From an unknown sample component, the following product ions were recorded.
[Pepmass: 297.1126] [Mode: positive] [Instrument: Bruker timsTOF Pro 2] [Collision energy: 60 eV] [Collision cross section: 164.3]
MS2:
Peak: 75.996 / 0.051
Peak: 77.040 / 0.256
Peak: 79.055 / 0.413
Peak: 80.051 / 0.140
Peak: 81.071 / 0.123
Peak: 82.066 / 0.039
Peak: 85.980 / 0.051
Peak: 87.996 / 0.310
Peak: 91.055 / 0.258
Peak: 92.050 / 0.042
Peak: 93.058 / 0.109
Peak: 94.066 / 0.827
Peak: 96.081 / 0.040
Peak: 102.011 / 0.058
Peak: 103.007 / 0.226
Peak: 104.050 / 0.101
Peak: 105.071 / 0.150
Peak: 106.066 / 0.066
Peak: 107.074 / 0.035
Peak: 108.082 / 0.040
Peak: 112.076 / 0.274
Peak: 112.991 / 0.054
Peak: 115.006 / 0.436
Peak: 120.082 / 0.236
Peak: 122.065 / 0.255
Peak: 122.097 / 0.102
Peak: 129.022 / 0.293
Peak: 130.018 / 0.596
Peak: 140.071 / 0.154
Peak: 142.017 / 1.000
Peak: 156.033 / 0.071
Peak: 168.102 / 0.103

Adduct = [M+H]+
Formula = C13H17ClN4O2
Groups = lactam; alcohol; aniline nitrogen; piperidine; pyrimidine; aryl chloride
Smiles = O=C1NCC(O)CC12CCN(c1ncncc1Cl)CC2
